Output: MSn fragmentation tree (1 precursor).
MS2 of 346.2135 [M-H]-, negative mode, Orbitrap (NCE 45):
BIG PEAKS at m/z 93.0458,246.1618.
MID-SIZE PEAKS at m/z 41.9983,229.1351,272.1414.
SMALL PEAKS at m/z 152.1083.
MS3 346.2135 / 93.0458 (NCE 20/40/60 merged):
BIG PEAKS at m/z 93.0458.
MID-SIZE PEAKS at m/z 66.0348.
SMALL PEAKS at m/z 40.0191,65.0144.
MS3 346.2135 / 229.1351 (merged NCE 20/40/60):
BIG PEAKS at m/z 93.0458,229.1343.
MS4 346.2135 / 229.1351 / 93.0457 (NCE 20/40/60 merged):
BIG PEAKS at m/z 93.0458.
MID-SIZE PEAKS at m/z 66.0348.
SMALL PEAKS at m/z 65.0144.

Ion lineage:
C19H28N3O3-, minus C14H23NO3 gives C5H5N2-
C19H28N3O3-, minus C5H11NO2 gives C14H17N2O-, minus C9H12O gives C5H5N2-
1. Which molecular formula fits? C19H29N3O3
2. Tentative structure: CC(NC(=O)OC(C)(C)C)C1CCC(C(=O)Nc2ccncc2)CC1
